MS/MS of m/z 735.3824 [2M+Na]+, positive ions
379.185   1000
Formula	C18H24N6O2
Instrument	Bruker timsTOF Pro 2
Collision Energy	40 eV
Ccs	257.9
